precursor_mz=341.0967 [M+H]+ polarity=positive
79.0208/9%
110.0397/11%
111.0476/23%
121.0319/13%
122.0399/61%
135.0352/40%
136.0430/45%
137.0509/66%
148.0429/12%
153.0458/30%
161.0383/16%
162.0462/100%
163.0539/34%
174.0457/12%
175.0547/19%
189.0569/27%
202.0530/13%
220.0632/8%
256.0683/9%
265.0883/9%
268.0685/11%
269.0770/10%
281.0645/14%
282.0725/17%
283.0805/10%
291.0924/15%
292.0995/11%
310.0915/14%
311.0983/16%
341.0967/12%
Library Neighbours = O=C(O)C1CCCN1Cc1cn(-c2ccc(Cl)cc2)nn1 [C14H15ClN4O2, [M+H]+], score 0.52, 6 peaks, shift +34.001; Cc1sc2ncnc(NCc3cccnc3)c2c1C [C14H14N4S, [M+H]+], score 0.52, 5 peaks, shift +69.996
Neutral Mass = 340.0884
Formula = C16H10F2N6O
Class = Benzene and substituted derivatives / Aniline and substituted anilines
Smiles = Fc1ccccc1Nc1nc2nonc2nc1Nc1ccccc1F
Instrument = Orbitrap ID-X
Collision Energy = 45% (normalized)
